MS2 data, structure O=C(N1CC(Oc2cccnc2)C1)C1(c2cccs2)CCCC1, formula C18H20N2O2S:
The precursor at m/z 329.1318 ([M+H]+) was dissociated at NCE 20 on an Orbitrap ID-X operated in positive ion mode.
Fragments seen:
{"x": [96.0443,134.0600,151.0576,234.0949,274.0900,329.1321], "rel": [5,4,46,3,3,100]}
